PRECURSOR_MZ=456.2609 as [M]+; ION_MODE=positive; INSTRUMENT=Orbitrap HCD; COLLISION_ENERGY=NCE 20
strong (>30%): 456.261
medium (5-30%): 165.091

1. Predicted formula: C24H34N5O4+
2. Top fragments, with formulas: 165.091 C10H13O2+
3. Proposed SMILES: COc1ccc(CC[N+]2=C3N=C4C(C(=O)N(CCC(C)C)C(=O)N4C)N3CCC2)cc1OC
